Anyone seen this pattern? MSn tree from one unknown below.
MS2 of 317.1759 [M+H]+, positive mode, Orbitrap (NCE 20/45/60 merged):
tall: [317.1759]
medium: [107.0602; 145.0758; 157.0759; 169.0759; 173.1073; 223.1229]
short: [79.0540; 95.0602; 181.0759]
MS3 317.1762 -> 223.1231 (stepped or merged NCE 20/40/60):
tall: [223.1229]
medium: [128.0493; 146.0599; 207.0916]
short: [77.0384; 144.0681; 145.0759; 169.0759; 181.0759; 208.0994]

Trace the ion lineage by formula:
C20H21N4+ -(C5H6N2)-> C15H15N2+
- Predicted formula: C20H20N4
- SMILES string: c1ccc(N2CC3CCN(c4nccc5ccccc45)C3C2)nc1
